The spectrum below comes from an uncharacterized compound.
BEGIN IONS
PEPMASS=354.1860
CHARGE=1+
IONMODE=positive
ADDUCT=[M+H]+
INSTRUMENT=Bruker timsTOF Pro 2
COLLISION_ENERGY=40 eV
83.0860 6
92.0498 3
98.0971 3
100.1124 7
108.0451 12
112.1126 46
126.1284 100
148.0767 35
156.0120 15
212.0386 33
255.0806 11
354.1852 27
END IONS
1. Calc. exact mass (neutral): 353.1773
2. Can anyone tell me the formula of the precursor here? C17H28N3O3S+
3. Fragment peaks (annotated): 212.0386 C9H10NO3S+; 156.0120 C6H6NO2S+; 148.0767 C9H10NO+; 126.1284 C8H16N+; 112.1126 C7H14N+
4. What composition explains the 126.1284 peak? C8H16N+
5. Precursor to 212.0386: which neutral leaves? C8H18N2
6. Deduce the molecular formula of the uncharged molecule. C17H27N3O3S
7. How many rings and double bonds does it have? 6
8. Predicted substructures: amide, tertiary amine, sulfonamide, benzene ring, piperidine
9. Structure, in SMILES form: C(=O)(CC)Nc1ccc(S(=O)(=O)NCCN2CCCC(C)C2)cc1
